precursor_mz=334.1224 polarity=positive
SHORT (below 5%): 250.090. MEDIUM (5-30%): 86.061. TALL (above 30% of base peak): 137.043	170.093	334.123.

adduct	[M+H]+
formula	C16H19N3O3S
groups	amide; alcohol; pyrrolidine; thiophene
smiles	Cc1noc(C2CC(O)CN2C(=O)C2CCCc3sccc32)n1
instrument	Bruker timsTOF Pro 2
collision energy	20 eV
ccs	175.1
